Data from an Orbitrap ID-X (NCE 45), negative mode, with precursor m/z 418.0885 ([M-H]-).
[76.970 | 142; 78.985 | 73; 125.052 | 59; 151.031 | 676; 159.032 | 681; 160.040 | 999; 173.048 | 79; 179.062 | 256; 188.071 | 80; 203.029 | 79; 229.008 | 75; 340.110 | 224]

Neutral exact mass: 419.0951. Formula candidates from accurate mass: C12H23F5NO5PS (+0.7 ppm), C23H13N7S (+1.1 ppm), C14H17Cl2F2N9 (+1.4 ppm), C19H18FN3O5S (+1.6 ppm), C15H18FN3O10 (-4.4 ppm); 106 CHNOPSFCl formulas within 5 ppm. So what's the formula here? C19H18FN3O5S. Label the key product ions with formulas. 340.110 C18H15FN3O3-, 203.029 C7H8FN2O2S-, 179.062 C9H8FN2O-, 151.031 C7H4FN2O-, 76.970 CHO2S-. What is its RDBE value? 12. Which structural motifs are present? amide, imide, aniline nitrogen, sulfonamide, benzene ring, aryl fluoride. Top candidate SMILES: Cc1ccc2c(c1)C(=O)N(C(C)C(=O)Nc1ccc(F)c(NS(C)(=O)=O)c1)C2=O.
